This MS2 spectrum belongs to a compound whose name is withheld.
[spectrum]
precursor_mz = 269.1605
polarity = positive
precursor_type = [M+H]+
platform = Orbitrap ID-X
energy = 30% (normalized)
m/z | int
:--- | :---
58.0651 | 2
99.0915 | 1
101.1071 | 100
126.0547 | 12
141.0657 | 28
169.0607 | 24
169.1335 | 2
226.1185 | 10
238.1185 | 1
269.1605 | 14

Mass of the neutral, [M+H]+ basis: 269.1605 - 1.0073 = 268.1532 Da
A 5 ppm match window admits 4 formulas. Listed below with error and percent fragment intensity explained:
C10H22F2N4S -0.4 ppm, 77%
C12H20N4O3 -1.2 ppm, 100%
C7H21ClN8O +2.0 ppm, 57%
C11H24O7 +3.8 ppm, 0%
Discriminating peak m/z 141.0657: C12H20N4O3 explains as C6H9N2O2+; C10H22F2N4S has no candidate.
Given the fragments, C12H20N4O3 is the most plausible formula (-1.2 ppm; RDBE 5).
Formulas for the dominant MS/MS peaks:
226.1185 C10H16N3O3+, loss of C2H5N
169.0607 C7H9N2O3+, loss of C5H12N2
141.0657 C6H9N2O2+, loss of C6H12N2O
126.0547 C6H8NO2+, loss of C6H13N3O
101.1071 C5H13N2+, loss of C7H8N2O3
Substructure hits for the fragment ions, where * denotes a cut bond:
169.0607 *C(=O)CCCN1C(=O)CNC1=O
141.0657 *CCCN1C(=O)CNC1=O
101.1071 *N1CCN(C)CC1
ID: CN1CCN(C(=O)CCCN2C(=O)CNC2=O)CC1  FORMULA: C12H20N4O3
